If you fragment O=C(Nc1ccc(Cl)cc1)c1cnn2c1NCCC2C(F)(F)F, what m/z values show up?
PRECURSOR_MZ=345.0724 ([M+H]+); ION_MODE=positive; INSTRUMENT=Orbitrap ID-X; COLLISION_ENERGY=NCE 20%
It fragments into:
> 122.0350 3 C5H4N3O+,
> 140.0455 8,
> 192.0744 2 C7H9F3N3+,
> 218.0538 45 C8H7F3N3O+,
> 236.0643 4,
> 249.0540 7 C11H10ClN4O+,
> 345.0722 100 C14H13ClF3N4O+
